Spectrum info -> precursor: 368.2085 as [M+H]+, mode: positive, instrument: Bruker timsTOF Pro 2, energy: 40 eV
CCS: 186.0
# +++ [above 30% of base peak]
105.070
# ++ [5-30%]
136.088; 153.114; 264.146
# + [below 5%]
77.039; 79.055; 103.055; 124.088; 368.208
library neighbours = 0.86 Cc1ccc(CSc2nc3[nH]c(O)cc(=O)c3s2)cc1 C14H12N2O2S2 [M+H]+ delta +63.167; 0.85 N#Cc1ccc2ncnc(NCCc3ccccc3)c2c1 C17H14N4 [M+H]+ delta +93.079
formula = C20H25N5O2
fragments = 264.146 C12H18N5O2+, 153.114 C7H13N4+, 136.088 C7H10N3+, 105.070 C8H9+, 79.055 C6H7+
rdbe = 11
smiles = n12c(nnc1CNC(=O)C1CCC(=O)N1Cc1ccc(C)cc1)CCCC2
